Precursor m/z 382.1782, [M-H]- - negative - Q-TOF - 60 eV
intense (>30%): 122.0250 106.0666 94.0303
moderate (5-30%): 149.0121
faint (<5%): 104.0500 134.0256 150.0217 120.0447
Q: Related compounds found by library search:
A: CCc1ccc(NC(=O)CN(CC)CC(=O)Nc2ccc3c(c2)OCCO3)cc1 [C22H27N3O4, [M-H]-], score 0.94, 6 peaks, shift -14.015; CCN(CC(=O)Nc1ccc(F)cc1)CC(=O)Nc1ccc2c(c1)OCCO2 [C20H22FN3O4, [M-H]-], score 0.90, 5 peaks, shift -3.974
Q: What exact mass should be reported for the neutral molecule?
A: 383.1845
Q: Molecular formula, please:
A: C21H25N3O4
Q: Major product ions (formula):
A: 149.0121 C7H3NO3-, 122.0250 C6H4NO2-, 106.0666 C7H8N-, 104.0500 C7H6N-, 94.0303 C5H4NO-
Q: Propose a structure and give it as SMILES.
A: CCN(CC(=O)Nc1ccc(C)cc1)CC(=O)Nc1ccc2c(c1)OCCO2
